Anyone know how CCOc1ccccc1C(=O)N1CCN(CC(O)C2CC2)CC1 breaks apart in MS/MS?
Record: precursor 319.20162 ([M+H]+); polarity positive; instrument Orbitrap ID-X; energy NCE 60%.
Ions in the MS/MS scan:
dominant (>30%): m/z 121.02802 [C7H5O2+] / 121.06436 [C8H9O+]
intermediate (5-30%): m/z 55.01756 [C3H3O+] / 91.05383 [C7H7+] / 93.06948 [C7H9+] / 103.05379 [C8H7+] / 131.04874 [C9H7O+] / 149.05931 [C9H9O2+]
minor (<5%): m/z 65.03825 [C5H5+] / 95.04871 [C6H7O+]
